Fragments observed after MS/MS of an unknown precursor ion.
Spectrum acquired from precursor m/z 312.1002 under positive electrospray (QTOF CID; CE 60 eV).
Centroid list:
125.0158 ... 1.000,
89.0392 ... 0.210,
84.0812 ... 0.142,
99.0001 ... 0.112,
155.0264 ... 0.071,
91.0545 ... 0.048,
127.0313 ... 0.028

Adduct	[M+H]+
Formula	C15H18ClNO4
Smiles	COc1ccc(Cl)cc1CC(=O)N1CCC(C)(C(=O)O)C1
